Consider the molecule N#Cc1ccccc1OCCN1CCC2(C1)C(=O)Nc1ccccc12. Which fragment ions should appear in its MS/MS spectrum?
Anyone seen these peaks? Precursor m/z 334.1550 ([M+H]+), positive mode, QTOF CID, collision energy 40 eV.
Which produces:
117.0577(7) [C8H7N+], 118.0649(6) [C8H8N+], 132.0449(10) [C8H6NO+], 132.0812(20) [C9H10N+], 142.0656(19) [C10H8N+], 144.0811(6) [C10H10N+], 145.0527(33) [C9H7NO+], 146.0603(29) [C9H8NO+], 160.0763(100) [C10H10NO+], 172.0762(12) [C11H10NO+], 175.0871(44) [C10H11N2O+], 334.1554(7) [C20H20N3O2+]
CCS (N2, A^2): 176.6
